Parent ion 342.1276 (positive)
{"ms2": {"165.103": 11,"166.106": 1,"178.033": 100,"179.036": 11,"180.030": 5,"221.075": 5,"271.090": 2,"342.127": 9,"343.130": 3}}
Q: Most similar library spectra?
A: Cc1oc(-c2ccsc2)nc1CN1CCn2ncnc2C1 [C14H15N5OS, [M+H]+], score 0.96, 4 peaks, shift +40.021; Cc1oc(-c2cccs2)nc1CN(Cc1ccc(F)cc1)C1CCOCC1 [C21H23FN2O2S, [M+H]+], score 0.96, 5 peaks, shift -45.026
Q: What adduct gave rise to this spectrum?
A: [M+H]+
Q: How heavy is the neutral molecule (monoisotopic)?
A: 341.1198
Q: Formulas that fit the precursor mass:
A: C11H19N9S2 (-0.5 ppm), C18H19N3O2S (+1.5 ppm), C14H25ClFNO3S (-7.2 ppm), C11H24N3O5PS (+8.5 ppm); 65 CHNOPSFCl formulas within 10 ppm
Q: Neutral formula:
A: C18H19N3O2S
Q: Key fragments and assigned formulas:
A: 221.075 C11H13N2OS+, 178.033 C9H8NOS+, 165.103 C9H13N2O+
Q: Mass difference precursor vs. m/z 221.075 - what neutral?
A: C7H7NO
Q: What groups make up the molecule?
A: amide; tertiary amine; benzene ring; thiophene
Q: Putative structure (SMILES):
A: Cc1oc(-c2ccsc2)nc1CN(C)CC(=O)Nc1ccccc1
Q: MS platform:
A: Bruker timsTOF Pro 2
Q: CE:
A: 20 eV
Q: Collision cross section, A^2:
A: 182.4
